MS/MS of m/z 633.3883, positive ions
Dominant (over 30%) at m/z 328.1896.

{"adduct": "[2M+Na]+", "neutral_mass": "305.1991", "formula": "C18H27NO3", "instrument": "Bruker timsTOF Pro 2", "collision_energy": "60 eV", "ccs": "263.6"}
